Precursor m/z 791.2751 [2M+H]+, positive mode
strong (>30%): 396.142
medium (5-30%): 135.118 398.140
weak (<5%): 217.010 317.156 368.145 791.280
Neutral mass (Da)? 395.1337. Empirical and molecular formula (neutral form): C18H25N3O3S2. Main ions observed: 368.145 C17H26N3O2S2+; 135.118 C10H15+. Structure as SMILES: CS(=O)(=O)Nc1nc2c(s1)CN(C(=O)C13CC4CC(CC(C4)C1)C3)CC2. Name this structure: N-[5-(adamantane-1-carbonyl)-4H,5H,6H,7H-[1,3]thiazolo[5,4-c]pyridin-2-yl]methanesulfonamide. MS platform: Bruker timsTOF Pro 2. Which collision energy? 20/40/60 eV combined. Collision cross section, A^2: 269.8.
